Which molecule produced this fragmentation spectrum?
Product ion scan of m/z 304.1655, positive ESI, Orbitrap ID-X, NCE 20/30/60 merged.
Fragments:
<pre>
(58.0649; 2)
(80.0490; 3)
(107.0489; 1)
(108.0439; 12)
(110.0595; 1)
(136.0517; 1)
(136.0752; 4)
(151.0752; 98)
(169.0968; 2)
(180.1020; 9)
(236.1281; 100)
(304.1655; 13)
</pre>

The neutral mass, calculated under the [M+H]+ assumption, is 304.1655 - 1.0073 = 303.1582 Da.
We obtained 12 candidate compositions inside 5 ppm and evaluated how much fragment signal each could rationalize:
C16H21N3O3 -0.2 ppm, 100%
C9H21N9OS -2.5 ppm, 57%
C11H22ClN7O +2.6 ppm, 100%
C10H22N7O2P +3.2 ppm, 100%
C13H22FN3O4 -4.0 ppm, 57%
Fragment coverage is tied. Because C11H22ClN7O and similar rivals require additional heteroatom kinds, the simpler C16H21N3O3 is chosen (-0.2 ppm; RDBE 8).
Peak-by-peak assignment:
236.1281 C13H18NO3+, loss of C3H4N2
180.1020 C10H14NO2+, loss of C6H8N2O
151.0752 C9H11O2+, loss of C7H11N3O
136.0752 C8H10NO+, loss of C8H12N2O2
80.0490 C5H6N+, loss of C11H16N2O3
Fragment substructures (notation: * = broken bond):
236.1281 *CCCNC(=O)Cc1ccc(OC)c(OC)c1
151.0752 *Cc1ccc(OC)c(OC)c1
It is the C16H21N3O3 compound drawn as COc1ccc(CC(=O)NCCCn2ccnc2)cc1OC.
